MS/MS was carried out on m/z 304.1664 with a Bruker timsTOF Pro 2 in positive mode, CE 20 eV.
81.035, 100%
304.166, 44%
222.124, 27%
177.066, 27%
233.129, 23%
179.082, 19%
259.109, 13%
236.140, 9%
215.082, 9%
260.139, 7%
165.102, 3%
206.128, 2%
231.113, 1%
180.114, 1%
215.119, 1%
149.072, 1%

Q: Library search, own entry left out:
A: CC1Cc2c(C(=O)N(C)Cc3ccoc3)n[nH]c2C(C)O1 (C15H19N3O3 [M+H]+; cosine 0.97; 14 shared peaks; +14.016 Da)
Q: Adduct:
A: [M+H]+
Q: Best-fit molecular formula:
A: C16H21N3O3
Q: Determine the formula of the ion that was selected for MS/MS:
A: C16H22N3O3+
Q: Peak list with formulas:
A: 259.109 C14H15N2O3+; 222.124 C11H16N3O2+; 179.082 C9H11N2O2+; 177.066 C9H9N2O2+; 81.035 C5H5O+
Q: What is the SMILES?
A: o1ccc(CN(CC)C(=O)c2n[nH]c3c2CC(C)OC3C)c1
